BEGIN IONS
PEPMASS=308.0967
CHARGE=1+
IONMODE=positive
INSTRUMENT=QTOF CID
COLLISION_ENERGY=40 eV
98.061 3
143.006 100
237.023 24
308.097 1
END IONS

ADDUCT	[M+H]+
NEUTRAL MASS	307.0888
FORMULA	C15H15ClFN3O
RDBE	9
SMILES	O=C(c1cnn(Cc2c(F)cccc2Cl)c1)N1CCCC1
